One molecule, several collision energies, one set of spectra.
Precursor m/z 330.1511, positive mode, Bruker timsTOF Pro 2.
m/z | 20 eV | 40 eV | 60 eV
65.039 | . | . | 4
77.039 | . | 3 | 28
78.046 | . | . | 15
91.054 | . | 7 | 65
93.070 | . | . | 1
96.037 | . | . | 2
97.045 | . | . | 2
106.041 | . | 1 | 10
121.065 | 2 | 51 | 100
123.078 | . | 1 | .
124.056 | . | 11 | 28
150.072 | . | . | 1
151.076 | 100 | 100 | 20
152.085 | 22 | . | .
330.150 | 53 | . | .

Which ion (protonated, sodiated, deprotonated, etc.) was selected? [M+H]+. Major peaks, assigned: 152.085 C9H11FN+, 124.056 C7H7FN+, 121.065 C8H9O+, 91.054 C7H7+, 78.046 C6H6+, 77.039 C6H5+. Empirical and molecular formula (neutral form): C19H20FNO3. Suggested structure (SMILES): COc1ccc(CC(=O)N2CCCc3ccc(F)cc32)c(OC)c1.
